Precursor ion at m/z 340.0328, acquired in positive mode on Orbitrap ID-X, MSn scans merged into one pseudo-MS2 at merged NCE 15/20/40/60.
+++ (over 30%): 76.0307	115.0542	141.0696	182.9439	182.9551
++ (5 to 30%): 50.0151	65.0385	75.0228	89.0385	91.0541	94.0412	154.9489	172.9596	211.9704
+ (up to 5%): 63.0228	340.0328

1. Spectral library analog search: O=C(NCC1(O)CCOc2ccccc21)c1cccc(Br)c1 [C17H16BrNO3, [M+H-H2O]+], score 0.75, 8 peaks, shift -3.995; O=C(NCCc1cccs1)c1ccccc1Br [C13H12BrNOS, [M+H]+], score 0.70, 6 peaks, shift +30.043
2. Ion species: [M+H]+
3. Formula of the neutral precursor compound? C18H14BrNO
4. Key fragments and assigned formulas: 182.9439 C7H4BrO+, 141.0696 C11H9+, 76.0307 C6H4+
5. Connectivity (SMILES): O=C(NCc1cccc2ccccc12)c1ccccc1Br
